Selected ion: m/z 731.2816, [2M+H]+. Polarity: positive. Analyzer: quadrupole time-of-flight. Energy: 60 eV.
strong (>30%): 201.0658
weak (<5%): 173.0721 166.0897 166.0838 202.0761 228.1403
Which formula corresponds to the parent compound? C20H19N3O4
Top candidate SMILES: O=C(CCc1nc2ccccc2c(=O)[nH]1)Nc1ccc2c(c1)OCCCO2
